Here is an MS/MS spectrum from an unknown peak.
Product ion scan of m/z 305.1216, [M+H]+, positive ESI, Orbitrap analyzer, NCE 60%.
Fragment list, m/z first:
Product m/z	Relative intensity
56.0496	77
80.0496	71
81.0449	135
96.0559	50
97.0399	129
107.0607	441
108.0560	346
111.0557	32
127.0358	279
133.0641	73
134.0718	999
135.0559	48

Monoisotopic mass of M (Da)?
304.1136
Precursor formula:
C15H15F2N4O+
Base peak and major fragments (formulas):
134.0718 C7H8N3+; 127.0358 C7H5F2+; 108.0560 C5H6N3+; 107.0607 C6H7N2+; 97.0399 C4H5N2O+; 81.0449 C4H5N2+; 80.0496 C5H6N+; 56.0496 C3H6N+
Formula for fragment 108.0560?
C5H6N3+
Anyone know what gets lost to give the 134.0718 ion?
C8H7F2NO
Neutral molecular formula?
C15H14F2N4O
Hydrogen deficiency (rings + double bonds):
10
Structural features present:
amide, aniline nitrogen, benzene ring, aryl fluoride
Q: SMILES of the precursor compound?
O=C(Cc1ccc(F)cc1F)NC1CN(c2cnccn2)C1
